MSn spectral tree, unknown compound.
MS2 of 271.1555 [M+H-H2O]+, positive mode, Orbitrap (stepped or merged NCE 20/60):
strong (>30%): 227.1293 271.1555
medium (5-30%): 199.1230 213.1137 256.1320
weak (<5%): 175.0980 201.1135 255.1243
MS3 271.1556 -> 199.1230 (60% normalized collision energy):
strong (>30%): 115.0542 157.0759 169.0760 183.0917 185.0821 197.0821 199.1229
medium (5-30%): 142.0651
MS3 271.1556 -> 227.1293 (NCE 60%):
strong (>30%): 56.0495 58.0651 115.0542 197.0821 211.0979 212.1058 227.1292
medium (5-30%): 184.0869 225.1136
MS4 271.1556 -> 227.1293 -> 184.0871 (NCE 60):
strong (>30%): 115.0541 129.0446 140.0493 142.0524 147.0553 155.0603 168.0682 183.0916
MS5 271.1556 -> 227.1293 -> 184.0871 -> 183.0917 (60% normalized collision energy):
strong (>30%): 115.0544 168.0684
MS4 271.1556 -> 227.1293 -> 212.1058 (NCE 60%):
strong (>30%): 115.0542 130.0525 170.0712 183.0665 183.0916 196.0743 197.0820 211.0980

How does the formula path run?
C15H19N4O+ -(C2H4O)-> C13H15N4+ -(C2H5N)-> C11H10N3+
C15H19N4O+ -(C2H4O)-> C13H15N4+ -(CH3)-> C12H12N4+
- Elemental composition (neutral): C15H20N4O2
- Structure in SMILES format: CNCCN(C)C(=O)c1cn[nH]c1-c1ccc(OC)cc1
